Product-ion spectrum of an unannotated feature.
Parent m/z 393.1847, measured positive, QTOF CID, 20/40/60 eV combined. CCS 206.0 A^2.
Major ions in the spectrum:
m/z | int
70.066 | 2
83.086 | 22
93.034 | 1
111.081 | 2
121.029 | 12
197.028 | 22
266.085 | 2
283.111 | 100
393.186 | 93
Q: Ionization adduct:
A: [M+H]+
Q: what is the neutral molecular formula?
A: C20H28N2O4S
Q: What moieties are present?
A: amide, benzene ring, pyrrolidine
Q: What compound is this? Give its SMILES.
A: CCS(=O)(=O)c1ccc(C(=O)NC2CCN(C(=O)C3CCCCC3)C2)cc1
